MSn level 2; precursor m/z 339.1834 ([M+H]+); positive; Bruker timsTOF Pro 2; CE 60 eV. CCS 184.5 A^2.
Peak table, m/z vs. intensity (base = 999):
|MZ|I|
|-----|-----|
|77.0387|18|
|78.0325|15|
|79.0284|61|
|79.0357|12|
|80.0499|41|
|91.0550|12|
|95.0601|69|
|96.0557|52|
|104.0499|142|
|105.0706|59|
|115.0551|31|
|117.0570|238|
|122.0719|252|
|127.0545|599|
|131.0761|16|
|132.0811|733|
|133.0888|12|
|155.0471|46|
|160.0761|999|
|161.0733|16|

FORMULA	C19H22N4O2
SMILES	CN(C)Cc1nc(C(C)(C)NC(=O)c2ccc3ccccc3c2)no1
